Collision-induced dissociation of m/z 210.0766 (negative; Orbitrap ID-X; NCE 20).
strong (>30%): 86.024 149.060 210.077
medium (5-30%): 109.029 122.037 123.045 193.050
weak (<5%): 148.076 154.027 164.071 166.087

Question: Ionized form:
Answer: [M-H]-
Question: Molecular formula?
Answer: C10H13NO4
Question: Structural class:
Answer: Phenylpropanoids and polyketides / Phenylpropanoic acids
Question: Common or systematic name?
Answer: methyldopa
Question: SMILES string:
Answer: CC(N)(Cc1ccc(O)c(O)c1)C(=O)O
